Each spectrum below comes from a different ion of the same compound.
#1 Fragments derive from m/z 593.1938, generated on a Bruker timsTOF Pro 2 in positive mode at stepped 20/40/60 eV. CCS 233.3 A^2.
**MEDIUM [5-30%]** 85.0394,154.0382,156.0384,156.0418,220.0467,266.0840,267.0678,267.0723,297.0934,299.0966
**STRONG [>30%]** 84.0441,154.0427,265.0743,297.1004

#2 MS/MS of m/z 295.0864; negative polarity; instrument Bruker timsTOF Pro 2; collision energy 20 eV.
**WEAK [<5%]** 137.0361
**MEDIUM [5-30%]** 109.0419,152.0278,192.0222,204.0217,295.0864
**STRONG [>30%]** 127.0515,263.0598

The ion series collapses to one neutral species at 296.0933 from 593.1938 as [2M+H]+, 296.0937 from 295.0864 as [M-H]-.
Molecular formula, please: C14H17ClN2O3. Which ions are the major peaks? from the [M-H]- precursor, 263.0598 C13H12ClN2O2-, 204.0217 C11H7ClNO-, 192.0222 C10H7ClNO-, 152.0278 C8H7ClN-, 127.0515 C5H7N2O2-. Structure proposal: C1CC(C(=O)NCC(OC)c2cccc(Cl)c2)NC1=O.
